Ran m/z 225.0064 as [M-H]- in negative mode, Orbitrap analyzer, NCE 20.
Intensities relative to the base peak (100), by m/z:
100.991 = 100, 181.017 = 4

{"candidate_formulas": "C5H5F3N4OS (+0.3 ppm), C7H9ClF2N2S (-2.8 ppm), C9H7ClN2O3 (-3.7 ppm), C9H10Cl2F2 (+4.0 ppm); 8 CHNOPSFCl formulas within 5 ppm", "formula": "C9H7ClN2O3", "fragments": "181.017 C8H6ClN2O-; 100.991 C3H2ClN2-", "neutral_losses": "CO2 (carbon dioxide) to 181.017", "smiles": "O=C(O)c1ccc(Cn2cc(Cl)cn2)o1"}
